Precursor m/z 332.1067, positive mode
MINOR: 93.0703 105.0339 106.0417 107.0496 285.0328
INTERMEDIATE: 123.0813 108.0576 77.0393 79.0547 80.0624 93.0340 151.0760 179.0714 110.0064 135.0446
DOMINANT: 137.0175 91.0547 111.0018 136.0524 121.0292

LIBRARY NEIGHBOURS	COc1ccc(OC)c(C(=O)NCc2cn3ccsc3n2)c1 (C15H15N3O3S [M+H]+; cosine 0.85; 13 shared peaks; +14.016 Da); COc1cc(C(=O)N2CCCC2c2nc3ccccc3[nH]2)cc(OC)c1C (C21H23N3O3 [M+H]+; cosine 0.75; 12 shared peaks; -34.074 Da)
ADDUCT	[M+H]+
FORMULA	C16H17N3O3S
FRAGMENTS	151.0760 C9H11O2+; 137.0175 C6H5N2S+; 123.0813 C8H11O+; 91.0547 C7H7+; 77.0393 C6H5+
SMILES	COc1cc(C(=O)NCc2cn3ccsc3n2)cc(OC)c1C
INSTRUMENT	Bruker timsTOF Pro 2
COLLISION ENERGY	60 eV
CCS	184.5
